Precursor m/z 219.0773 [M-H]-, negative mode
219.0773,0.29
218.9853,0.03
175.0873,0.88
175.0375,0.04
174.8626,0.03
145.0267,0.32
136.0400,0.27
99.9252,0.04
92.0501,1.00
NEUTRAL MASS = 220.0848
CANDIDATE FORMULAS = C9H14F2N2S (0.0 ppm), C11H12N2O3 (-1.0 ppm), C6H13ClN6O (+2.9 ppm), C6H12F4N2O2 (+4.9 ppm)
FORMULA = C11H12N2O3
FRAGMENTS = 175.0873 C10H11N2O-, 136.0400 C7H6NO2-, 92.0501 C6H6N-
GROUPS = carboxylic acid, urea, benzene ring
SMILES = O=C(Nc1ccc(C(=O)O)cc1)NC1CC1
INSTRUMENT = Orbitrap ID-X
COLLISION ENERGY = stepped or merged NCE 20/30/60
